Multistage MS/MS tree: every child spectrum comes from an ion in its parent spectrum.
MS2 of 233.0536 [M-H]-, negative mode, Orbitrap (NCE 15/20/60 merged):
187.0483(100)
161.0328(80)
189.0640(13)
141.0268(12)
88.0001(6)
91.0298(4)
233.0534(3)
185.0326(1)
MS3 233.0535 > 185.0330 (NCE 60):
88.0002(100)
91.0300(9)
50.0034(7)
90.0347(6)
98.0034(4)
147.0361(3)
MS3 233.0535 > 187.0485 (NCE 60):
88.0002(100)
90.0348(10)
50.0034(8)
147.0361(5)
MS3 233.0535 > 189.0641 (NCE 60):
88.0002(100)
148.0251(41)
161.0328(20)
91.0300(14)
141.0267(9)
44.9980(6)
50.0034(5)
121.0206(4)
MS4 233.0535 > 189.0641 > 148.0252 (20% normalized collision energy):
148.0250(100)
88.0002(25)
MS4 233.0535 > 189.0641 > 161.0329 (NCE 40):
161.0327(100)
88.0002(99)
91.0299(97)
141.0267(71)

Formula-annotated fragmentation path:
C9H8F3N2O2- -(CH4O2)-> C8H4F3N2-
C9H8F3N2O2- -(CH2O2)-> C8H6F3N2-
C9H8F3N2O2- -(CO2)-> C8H8F3N2- -(C3H5)-> C5H3F3N2-
C9H8F3N2O2- -(CO2)-> C8H8F3N2- -(C2H4)-> C6H4F3N2-
FORMULA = C9H9F3N2O2
SMILES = O=C(O)C1CCCn2cc(C(F)(F)F)nc21
